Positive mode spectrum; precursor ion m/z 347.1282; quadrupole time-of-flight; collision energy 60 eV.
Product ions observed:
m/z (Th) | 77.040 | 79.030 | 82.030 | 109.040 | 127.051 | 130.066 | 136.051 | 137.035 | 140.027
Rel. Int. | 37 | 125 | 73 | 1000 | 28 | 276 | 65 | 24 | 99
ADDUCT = [M+H]+
FORMULA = C17H19ClN4O2
SMILES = COc1cncc(C(=O)N2CCCN(c3ccccc3Cl)CC2)n1
